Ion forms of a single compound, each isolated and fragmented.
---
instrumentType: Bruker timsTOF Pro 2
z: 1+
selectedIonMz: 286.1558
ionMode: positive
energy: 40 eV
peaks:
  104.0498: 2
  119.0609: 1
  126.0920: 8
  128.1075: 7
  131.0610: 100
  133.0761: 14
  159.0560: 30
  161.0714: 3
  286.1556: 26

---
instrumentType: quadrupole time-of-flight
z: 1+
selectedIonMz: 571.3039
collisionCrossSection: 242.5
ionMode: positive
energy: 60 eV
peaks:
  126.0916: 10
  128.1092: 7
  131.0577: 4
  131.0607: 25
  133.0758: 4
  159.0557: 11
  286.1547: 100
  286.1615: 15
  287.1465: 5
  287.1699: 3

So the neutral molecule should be 285.1485 from 286.1558 as [M+H]+; 285.1483 from 571.3039 as [2M+H]+.
{"formula": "C16H19N3O2", "fragments": "from the [M+H]+ precursor, 159.0560 C9H7N2O+; 133.0761 C8H9N2+; 131.0610 C8H7N2+; 128.1075 C7H14NO+; 126.0920 C7H12NO+", "smiles": "n1cccc2c(CC(=O)N3CCOC4CCCC43)c[nH]c12"}
